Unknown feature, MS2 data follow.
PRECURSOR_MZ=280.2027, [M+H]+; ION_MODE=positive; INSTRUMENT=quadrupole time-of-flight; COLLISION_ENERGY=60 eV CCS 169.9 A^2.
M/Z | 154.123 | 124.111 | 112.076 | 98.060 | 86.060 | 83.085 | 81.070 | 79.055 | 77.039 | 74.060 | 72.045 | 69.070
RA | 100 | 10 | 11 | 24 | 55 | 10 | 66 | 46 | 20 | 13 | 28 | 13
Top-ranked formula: C15H25N3O2. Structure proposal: CC(C)(C)c1nc(CN2CCOC3CCCCC32)no1. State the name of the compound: 4-[(5-tert-butyl-1,2,4-oxadiazol-3-yl)methyl]-octahydro-2H-1,4-benzoxazine.
